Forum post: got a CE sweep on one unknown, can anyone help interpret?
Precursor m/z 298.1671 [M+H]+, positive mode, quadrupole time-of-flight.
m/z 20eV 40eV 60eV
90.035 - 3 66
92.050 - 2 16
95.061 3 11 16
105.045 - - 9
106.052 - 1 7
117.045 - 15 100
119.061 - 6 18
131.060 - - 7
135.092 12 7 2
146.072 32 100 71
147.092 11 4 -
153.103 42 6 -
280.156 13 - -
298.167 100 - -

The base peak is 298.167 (C16H20N5O+) when the collision energy is low and 117.045 (C7H5N2+) when it is high.
FRAGMENTS: 280.156 C16H18N5+; 153.103 C8H13N2O+; 147.092 C9H11N2+; 146.072 C8H8N3+; 135.092 C8H11N2+; 119.061 C7H7N2+; 117.045 C7H5N2+; 95.061 C5H7N2+
FORMULA: C16H19N5O
SMILES: Cc1ccc(N2CC(CO)C(c3cnn(C)c3)C2)nc1C#N
